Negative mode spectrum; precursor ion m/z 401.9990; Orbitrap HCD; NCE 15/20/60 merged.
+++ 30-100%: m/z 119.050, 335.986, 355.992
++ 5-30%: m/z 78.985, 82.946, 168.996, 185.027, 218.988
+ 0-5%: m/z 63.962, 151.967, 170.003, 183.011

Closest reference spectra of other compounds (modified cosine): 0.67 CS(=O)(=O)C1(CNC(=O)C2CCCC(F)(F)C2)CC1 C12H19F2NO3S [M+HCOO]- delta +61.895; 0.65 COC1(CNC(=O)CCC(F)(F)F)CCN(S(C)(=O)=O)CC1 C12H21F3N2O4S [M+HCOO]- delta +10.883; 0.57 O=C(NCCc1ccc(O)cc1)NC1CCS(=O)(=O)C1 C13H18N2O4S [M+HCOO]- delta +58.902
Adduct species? [M+HCOO]-
Formula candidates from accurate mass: C7H11ClF3N3O6S (-0.3 ppm), C12H14Cl2FNO4S (+0.9 ppm), C13H4ClN7O4 (-1.5 ppm), C17H6F2NO4P (+1.5 ppm), C14H5ClFN7S (+2.3 ppm); 72 CHNOPSFCl formulas within 5 ppm
Anyone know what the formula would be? C12H14Cl2FNO4S
Determine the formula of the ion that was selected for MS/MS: C13H15Cl2FNO6S-
Label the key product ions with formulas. 355.992 C12H13Cl2FNO4S-; 185.027 C8H9O3S-; 168.996 C7H5O3S-; 82.946 CHCl2-; 78.985 CH3O2S-
Losses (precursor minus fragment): CH2O2 (formic acid from the adduct) to 355.992
Number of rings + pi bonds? 5
Which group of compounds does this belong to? Benzene and substituted derivatives / Benzenesulfonyl compounds
State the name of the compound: Florfenicol
Resolved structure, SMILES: CS(=O)(=O)c1ccc(C(O)C(CF)NC(=O)C(Cl)Cl)cc1
